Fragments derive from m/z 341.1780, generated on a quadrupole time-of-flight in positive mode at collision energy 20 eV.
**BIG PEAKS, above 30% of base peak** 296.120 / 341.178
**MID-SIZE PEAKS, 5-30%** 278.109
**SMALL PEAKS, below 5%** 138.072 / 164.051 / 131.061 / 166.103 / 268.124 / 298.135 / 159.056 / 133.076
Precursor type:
[M+H]+
What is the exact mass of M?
340.1699
What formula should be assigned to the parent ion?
C19H22FN4O+
Key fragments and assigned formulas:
296.120 C17H15FN3O+; 278.109 C17H13FN3+; 166.103 C10H13FN+; 164.051 C9H7FNO+; 138.072 C8H9FN+; 131.061 C8H7N2+
Can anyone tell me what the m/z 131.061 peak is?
C8H7N2+
Which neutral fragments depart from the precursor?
C2H7N (dimethylamine or ethylamine) to 296.120
Provide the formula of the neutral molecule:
C19H21FN4O
Unsaturation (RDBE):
11
Present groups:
amide; tertiary amine; benzene ring; pyrazole; aryl fluoride
Output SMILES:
c1(CNC(=O)Cc2n[nH]c3ccccc23)ccc(CN(C)C)c(F)c1
